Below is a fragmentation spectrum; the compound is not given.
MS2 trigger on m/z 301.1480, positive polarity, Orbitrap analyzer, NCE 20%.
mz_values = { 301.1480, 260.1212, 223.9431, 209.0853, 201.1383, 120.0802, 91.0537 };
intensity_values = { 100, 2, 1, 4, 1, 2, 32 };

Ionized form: [M+H]+
What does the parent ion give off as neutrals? C7H8 (toluene) to 209.0853
Q: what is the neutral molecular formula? C16H20N4S
Can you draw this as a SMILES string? C(c1ccccc1)N1CC2CN(c3nc(C)ns3)CC2C1
